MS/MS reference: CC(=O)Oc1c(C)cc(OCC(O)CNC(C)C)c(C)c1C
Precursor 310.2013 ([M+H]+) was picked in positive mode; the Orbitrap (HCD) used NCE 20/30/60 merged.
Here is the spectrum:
56.049 23
58.065 8
72.081 18
74.060 10
86.096 2
98.096 15
107.085 3
116.107 25
135.080 10
137.096 2
145.101 3
165.091 6
176.083 5
191.107 28
207.102 5
233.117 11
268.154 4
310.201 100
